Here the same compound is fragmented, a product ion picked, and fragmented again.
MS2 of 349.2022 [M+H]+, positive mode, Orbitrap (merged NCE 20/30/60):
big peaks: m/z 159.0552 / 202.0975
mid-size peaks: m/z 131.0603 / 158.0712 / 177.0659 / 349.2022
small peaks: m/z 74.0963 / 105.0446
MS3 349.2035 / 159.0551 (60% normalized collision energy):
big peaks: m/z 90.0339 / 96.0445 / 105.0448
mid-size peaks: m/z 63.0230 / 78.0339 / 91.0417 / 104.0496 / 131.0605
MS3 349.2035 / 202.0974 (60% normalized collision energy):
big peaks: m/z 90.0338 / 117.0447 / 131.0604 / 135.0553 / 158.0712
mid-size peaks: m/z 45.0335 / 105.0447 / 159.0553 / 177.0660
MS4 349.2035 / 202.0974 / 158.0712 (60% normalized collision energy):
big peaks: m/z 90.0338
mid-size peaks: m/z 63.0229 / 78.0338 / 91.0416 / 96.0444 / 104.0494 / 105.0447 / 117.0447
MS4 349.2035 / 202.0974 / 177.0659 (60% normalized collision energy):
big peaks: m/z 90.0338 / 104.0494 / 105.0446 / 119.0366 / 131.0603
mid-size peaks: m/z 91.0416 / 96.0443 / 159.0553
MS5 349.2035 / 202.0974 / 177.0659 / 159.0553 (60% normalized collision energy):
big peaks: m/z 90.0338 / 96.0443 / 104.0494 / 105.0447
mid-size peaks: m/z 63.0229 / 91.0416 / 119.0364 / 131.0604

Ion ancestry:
C21H25N4O+, minus C12H18N2 gives C9H7N2O+
C21H25N4O+, minus C10H13N gives C11H12N3O+, minus C2H4O gives C9H8N3+
Formula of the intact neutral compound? C21H24N4O
Which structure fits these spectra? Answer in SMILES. CCc1ccc(C2CNCCN2C(=O)c2nc(C)n3ccccc23)cc1
